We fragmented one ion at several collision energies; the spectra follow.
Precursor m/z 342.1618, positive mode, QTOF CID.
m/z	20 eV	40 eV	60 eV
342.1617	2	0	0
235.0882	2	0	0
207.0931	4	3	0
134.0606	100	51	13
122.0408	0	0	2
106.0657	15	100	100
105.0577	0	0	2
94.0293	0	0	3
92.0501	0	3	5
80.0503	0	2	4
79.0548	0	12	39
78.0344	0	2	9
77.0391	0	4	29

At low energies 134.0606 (C8H8NO+) dominates the spectrum; 106.0657 (C7H8N+) does so at high energies.
What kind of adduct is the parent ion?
[M+H]+
Label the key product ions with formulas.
134.0606 C8H8NO+; 106.0657 C7H8N+; 77.0391 C6H5+
Which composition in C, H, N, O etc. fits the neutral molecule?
C19H20FN3O2
SMILES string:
CN(C(=O)c1cccn1C1CC1)C1CCN(c2ccccc2F)C1=O
